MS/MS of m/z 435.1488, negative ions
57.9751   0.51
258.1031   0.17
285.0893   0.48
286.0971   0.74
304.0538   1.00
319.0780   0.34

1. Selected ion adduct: [M-H]-
2. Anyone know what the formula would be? C23H24N4O3S
3. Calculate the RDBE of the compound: 14
4. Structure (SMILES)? COCCNC(=O)CSc1nc2c([nH]c3ccccc32)c(=O)n1-c1cccc(C)c1C
5. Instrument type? Orbitrap ID-X
6. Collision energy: NCE 60
